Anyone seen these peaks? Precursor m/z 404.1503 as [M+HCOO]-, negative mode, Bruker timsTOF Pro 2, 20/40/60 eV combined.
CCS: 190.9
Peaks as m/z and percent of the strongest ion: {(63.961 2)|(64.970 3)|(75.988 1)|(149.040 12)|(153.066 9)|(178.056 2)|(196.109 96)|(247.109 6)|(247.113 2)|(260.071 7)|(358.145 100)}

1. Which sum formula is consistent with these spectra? C15H25N3O5S
2. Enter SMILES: O=C(NC1CC1)C(=O)N1CCN(S(=O)(=O)CC2CCCCO2)CC1
